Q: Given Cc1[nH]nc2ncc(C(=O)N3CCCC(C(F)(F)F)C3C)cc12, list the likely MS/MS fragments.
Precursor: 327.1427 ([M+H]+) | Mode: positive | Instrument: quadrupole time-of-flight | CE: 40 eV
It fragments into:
132.057:15 134.072:6 150.067:2 160.052:6 162.067:100 166.085:5 327.144:5
CCS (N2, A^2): 175.8
